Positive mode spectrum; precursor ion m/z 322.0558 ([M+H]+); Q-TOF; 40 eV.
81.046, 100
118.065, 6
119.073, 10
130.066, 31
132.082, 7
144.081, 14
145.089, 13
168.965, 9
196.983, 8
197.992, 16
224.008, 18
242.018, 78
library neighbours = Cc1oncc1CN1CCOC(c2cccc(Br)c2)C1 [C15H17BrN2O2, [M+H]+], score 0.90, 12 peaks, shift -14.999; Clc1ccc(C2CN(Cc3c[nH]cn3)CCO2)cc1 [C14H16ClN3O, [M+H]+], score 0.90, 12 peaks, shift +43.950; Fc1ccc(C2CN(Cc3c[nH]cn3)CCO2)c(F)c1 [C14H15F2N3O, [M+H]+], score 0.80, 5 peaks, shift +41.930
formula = C14H16BrN3O
fragments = 242.018 C10H13BrNO+, 224.008 C10H11BrN+, 197.992 C8H9BrN+, 168.965 C7H6Br+, 145.089 C10H11N+, 144.081 C10H10N+, 130.066 C9H8N+, 81.046 C4H5N2+
groups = tertiary amine; benzene ring; morpholine; imidazole; aryl bromide
smiles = Brc1ccccc1C1CN(Cc2c[nH]cn2)CCO1
